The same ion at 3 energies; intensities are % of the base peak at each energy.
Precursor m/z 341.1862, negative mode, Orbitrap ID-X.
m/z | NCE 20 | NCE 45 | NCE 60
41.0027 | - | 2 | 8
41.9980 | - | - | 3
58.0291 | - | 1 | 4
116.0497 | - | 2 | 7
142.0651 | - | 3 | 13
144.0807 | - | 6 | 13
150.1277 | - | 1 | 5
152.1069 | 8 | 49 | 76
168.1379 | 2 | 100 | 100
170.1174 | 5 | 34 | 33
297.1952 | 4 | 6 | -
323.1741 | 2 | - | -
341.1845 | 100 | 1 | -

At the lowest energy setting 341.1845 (C20H25N2O3-) is the base peak; at the highest, 168.1379 (C10H18NO-) is.
What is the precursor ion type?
[M-H]-
What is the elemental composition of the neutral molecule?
C20H26N2O3
Ontology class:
Amino acids, peptides, and analogues
Predicted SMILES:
c1ccc2[nH]cc(CCC(=O)NCC3(CC(=O)O)CCCCC3)c2c1
